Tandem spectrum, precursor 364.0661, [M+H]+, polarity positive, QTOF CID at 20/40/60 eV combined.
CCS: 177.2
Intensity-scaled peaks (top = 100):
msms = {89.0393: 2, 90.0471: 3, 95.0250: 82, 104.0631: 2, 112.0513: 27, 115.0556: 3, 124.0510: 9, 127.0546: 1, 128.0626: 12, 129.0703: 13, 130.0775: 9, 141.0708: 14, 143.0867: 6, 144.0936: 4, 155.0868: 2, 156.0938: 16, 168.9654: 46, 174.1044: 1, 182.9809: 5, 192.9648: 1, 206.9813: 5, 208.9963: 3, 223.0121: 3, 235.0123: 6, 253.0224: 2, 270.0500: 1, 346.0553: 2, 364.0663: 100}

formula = C16H18BrN3O2
name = N-{[4-(3-bromophenyl)oxan-4-yl]methyl}-1H-pyrazole-3-carboxamide
smiles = O=C(NCC1(c2cccc(Br)c2)CCOCC1)c1cc[nH]n1
